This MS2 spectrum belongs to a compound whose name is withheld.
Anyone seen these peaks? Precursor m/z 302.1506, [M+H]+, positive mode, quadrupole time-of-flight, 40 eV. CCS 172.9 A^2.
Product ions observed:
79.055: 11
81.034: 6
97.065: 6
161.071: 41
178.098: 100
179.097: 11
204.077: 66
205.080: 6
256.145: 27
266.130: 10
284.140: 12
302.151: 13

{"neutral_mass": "301.1426", "precursor_ion": "C16H20N3O3+", "fragments": "284.140 C16H18N3O2+; 266.130 C16H16N3O+; 256.145 C15H18N3O+; 204.077 C10H10N3O2+; 178.098 C9H12N3O+; 161.071 C9H9N2O+; 97.065 C6H9O+; 79.055 C6H7+", "neutral_losses": "H2O (water) to 284.140; H4O2 (two waters) to 266.130", "formula": "C16H19N3O3", "rdbe": "9", "groups": "amide, lactam, pyridine", "smiles": "N(C(=O)C1CC2CCC1O2)c1ccc(N2CCCC2=O)cn1"}
